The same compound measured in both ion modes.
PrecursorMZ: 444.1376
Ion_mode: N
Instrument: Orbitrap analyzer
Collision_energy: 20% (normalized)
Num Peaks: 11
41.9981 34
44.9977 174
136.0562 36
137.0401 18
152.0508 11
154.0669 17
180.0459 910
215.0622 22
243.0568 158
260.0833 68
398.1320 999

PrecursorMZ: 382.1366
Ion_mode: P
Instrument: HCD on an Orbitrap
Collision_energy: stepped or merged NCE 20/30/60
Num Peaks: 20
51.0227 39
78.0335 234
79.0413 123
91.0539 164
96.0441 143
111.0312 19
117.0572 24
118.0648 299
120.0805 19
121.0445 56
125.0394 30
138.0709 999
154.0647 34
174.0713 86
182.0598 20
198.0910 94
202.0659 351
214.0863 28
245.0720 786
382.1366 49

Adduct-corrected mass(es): 399.1394 from 444.1376 as [M+HCOO]-; 399.1399 from 382.1366 as [M+H-H2O]+.
Formula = C21H19F2N3O3
Fragments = from the [M+H-H2O]+ precursor, 245.0720 C13H10FN2O2+, 202.0659 C12H9FNO+, 138.0709 C8H9FN+, 118.0648 C8H8N+, 78.0335 C5H4N+
Smiles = O=C(NCc1ccc(Oc2cccnc2)c(F)c1)NCC(O)c1ccc(F)cc1
